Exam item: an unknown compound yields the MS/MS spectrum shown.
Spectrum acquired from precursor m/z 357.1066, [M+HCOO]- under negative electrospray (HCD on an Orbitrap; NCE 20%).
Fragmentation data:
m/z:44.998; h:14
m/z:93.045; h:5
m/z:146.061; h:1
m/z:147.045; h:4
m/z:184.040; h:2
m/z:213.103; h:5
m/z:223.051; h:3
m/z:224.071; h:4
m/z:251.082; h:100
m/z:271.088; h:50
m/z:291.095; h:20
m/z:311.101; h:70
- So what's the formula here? C15H15F3N2O2
- Canonical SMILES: N#CCCCNC(=O)C1Cc2ccccc2OC1C(F)(F)F
- Which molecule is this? rac-(2R,3R)-N-(3-cyanopropyl)-2-(trifluoromethyl)-3,4-dihydro-2H-1-benzopyran-3-carboxamide
